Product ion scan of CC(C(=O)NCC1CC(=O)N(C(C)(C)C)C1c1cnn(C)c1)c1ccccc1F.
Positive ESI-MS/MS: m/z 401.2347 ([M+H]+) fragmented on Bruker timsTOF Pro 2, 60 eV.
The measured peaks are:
94.0656 16 C6H8N+
95.0607 30 C5H7N2+
104.0500 14 C7H6N+
106.0656 25 C7H8N+
119.0605 19 C7H7N2+
121.0767 81
123.0608 25 C8H8F+
133.0767 100
135.0916 21 C8H11N2+
149.0714 19 C8H9N2O+
161.0716 64
178.0980 29 C9H12N3O+
Ion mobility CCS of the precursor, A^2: 195.5
